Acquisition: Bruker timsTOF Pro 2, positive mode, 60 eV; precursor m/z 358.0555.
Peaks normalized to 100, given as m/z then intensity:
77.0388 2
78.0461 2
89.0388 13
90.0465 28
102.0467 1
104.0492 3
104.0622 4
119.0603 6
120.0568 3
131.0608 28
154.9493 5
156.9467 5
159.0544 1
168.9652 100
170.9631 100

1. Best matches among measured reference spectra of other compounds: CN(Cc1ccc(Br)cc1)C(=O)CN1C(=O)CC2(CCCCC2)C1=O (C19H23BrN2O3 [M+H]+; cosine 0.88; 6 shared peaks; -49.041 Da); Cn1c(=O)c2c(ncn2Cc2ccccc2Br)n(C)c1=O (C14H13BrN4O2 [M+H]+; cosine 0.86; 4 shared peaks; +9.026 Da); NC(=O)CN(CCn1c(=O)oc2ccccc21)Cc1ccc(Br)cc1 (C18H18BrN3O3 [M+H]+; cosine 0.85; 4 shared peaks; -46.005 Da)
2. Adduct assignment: [M+H]+
3. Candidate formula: C17H16BrN3O
4. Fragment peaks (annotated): 168.9652 C7H6Br+, 131.0608 C8H7N2+, 90.0465 C7H6+
5. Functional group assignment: amide, benzene ring, imidazole, aryl bromide
6. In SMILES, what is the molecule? c1cc(CN(C)C(=O)Cn2cnc3ccccc32)ccc1Br
